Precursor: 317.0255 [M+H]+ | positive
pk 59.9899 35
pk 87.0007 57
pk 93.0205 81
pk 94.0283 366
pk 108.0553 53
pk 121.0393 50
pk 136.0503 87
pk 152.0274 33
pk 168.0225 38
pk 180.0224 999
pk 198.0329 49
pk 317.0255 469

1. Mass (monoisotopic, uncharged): 316.0186
2. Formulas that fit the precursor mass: C9H14FO7PS (+0.1 ppm), C14H9ClN4OS (-1.1 ppm), C12H5FN6O2S (+1.1 ppm); 44 CHNOPSFCl formulas within 5 ppm
3. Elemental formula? C14H9ClN4OS
4. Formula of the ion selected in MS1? C14H10ClN4OS+
5. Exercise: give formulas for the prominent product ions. 180.0224 C7H6N3OS+; 168.0225 C6H6N3OS+; 152.0274 C6H6N3S+; 136.0503 C6H6N3O+; 108.0553 C5H6N3+
6. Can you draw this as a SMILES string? Clc1ccccc1C1=Nn2c(nnc2-c2ccco2)SC1
7. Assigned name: 6-(2-chlorophenyl)-3-(furan-2-yl)-7H-[1,2,4]triazolo[3,4-b][1,3,4]thiadiazine
8. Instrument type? Orbitrap ID-X
9. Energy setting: merged NCE 20/30/60
